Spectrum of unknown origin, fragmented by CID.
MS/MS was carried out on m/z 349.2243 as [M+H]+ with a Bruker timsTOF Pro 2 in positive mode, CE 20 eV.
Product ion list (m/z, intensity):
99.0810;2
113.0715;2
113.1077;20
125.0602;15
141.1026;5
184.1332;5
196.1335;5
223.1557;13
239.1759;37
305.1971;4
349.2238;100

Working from [M+H]+: M = 349.2243 - 1.0073 = 348.2170 Da.
Formula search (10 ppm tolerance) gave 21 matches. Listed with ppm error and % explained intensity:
C11H28N10OS +0.6 ppm, 100%
C18H28N4O3 +2.5 ppm, 100%
C12H29N8O2P +5.5 ppm, 100%
Fragment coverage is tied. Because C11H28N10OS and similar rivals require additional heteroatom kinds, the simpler C18H28N4O3 is chosen (+2.5 ppm; RDBE 7).
Here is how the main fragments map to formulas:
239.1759 C13H23N2O2+, loss of C5H6N2O
223.1557 C11H19N4O+, loss of C7H10O2
184.1332 C10H18NO2+, loss of C8H11N3O
125.0602 C7H9O2+, loss of C11H20N4O
113.1077 C6H13N2+, loss of C12H16N2O3
Each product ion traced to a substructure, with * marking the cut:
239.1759 *CN1CCCN(C(=O)C2CCCOC2C)CC1
223.1557 *N1CCCN(Cc2noc(C3CC3)n2)CC1
125.0602 *C(=O)C1CCCOC1C
113.1077 *CN1CCCN(*)CC1
Result: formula C18H28N4O3, SMILES CC1OCCCC1C(=O)N1CCCN(Cc2noc(C3CC3)n2)CC1
